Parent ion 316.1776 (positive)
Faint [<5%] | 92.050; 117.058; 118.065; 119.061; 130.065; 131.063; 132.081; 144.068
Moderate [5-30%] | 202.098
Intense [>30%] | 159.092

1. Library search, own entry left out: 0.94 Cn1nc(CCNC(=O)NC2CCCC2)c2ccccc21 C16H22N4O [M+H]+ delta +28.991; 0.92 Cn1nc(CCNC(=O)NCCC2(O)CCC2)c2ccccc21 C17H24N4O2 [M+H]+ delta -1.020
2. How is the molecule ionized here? [M+H]+
3. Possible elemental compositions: C8H23ClFN9O (+1.6 ppm), C16H21N5O2 (+2.5 ppm), C16H29NOS2 (+4.0 ppm), C11H22ClN9 (+5.2 ppm), C10H26ClN5O4 (+9.5 ppm); 23 CHNOPSFCl formulas within 10 ppm
4. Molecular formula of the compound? C16H21N5O2
5. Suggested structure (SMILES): CCN1CN(C(=O)NCCc2nn(C)c3ccccc23)CC1=O
6. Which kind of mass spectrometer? Bruker timsTOF Pro 2
7. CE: 40 eV
8. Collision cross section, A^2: 179.8
